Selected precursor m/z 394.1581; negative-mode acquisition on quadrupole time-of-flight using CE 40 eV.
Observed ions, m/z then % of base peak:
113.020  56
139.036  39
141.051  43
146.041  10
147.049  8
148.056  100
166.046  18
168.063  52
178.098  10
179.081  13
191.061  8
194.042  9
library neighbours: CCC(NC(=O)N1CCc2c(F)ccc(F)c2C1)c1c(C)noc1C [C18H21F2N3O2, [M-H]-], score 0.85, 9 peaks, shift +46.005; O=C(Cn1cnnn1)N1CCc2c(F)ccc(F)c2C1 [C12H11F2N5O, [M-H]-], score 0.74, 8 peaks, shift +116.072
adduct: [M+HCOO]-
formula: C18H21F2N3O2
rdbe: 9
smiles: Cc1noc(C)c1CC(C)NC(=O)N1CCc2c(F)ccc(F)c2C1
